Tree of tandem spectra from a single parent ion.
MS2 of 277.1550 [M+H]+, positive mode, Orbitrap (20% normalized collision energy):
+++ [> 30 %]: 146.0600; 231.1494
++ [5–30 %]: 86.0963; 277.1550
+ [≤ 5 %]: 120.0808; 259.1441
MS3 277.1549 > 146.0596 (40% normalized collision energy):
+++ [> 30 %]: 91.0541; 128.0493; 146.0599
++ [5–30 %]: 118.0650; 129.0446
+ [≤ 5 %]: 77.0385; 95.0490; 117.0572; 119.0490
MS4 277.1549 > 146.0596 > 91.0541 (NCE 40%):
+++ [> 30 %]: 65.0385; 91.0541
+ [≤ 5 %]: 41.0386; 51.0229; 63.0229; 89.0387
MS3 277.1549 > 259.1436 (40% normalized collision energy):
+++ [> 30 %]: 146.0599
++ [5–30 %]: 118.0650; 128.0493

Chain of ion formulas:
C15H21N2O3+ -(C6H13NO2)-> C9H8NO+ -(C2HNO)-> C7H7+
C15H21N2O3+ -(H2O)-> C15H19N2O2+
Formula: C15H20N2O3
Name: (Indoline-1-carbonyl)-L-leucine
Smiles: CC(C)CC(NC(=O)N1CCc2ccccc21)C(=O)O
